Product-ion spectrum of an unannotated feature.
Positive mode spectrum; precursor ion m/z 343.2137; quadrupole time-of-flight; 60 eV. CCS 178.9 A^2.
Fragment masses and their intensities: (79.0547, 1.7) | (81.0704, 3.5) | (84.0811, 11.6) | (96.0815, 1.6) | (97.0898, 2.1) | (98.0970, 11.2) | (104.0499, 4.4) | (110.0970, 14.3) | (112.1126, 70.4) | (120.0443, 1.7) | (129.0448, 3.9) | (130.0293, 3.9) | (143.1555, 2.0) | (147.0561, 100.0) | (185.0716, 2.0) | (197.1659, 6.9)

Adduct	[M+H]+
Formula	C19H26N4O2
Smiles	CN1CCCC(CN(C)C(=O)CCn2cnc3ccccc3c2=O)C1
Name	N-methyl-N-[(1-methylpiperidin-3-yl)methyl]-3-(4-oxo-3,4-dihydroquinazolin-3-yl)propanamide
